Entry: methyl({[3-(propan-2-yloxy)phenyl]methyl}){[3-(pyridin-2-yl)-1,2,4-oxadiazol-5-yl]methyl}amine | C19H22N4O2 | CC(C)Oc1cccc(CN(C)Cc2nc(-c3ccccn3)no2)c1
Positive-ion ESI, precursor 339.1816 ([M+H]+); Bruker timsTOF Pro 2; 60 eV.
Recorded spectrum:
149.0961:75 107.0499:999 79.0546:82 77.0391:110
